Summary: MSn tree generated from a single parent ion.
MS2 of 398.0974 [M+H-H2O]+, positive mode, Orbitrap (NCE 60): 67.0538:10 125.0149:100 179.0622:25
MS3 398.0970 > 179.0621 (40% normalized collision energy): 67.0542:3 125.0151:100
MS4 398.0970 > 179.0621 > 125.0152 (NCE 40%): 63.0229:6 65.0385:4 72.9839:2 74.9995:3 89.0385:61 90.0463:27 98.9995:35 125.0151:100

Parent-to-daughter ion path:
C22H21ClNO2S+ -(C11H9NO2S)-> C11H12Cl+ -(C4H6)-> C7H6Cl+
1. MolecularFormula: C22H22ClNO3S
2. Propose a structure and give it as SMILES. O=C(NCC(O)(c1ccsc1)c1ccco1)C1(c2ccc(Cl)cc2)CCCC1
